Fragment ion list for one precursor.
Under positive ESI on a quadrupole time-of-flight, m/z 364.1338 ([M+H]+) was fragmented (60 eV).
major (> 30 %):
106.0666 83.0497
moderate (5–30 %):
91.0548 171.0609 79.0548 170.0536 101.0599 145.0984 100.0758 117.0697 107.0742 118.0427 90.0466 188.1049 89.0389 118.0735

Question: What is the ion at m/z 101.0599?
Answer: C5H9O2+
Question: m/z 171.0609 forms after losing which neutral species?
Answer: C7H12FNO4
Question: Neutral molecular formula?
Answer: C19H19F2NO4
Question: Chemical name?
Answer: 4-[2-(3,4-difluorophenoxy)-2-phenylacetamido]-3-methylbutanoic acid
Question: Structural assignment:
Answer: Fc1cc(OC(C(=O)NCC(C)CC(=O)O)c2ccccc2)ccc1F
